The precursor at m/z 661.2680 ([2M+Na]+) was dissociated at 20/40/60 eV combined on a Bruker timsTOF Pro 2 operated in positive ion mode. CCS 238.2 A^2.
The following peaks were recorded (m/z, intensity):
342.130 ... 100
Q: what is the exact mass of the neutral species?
319.1395
What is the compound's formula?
C15H20F3NO3
